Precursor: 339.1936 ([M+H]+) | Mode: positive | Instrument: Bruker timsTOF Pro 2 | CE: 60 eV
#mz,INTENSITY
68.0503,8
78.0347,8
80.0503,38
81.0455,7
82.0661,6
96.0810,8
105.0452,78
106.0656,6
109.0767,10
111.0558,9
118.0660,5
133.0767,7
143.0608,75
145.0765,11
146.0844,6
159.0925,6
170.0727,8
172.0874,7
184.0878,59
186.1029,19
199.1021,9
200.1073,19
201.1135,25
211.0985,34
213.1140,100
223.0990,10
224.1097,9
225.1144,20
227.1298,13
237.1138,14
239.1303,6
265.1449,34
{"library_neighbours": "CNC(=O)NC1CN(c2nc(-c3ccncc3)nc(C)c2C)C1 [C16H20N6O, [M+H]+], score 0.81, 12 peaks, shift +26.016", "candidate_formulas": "C18H22N6O (+2.4 ppm), C17H27ClN4O (-3.0 ppm), C13H22F4N6 (+6.3 ppm), C15H26N6OS (-7.6 ppm), C15H32ClN2O2P (-7.9 ppm); 35 CHNOPSFCl formulas within 10 ppm", "formula": "C18H22N6O", "smiles": "Cc1nc(-c2ccncc2)nc(N2CCC3C(C2)NC(=O)N3C)c1C"}
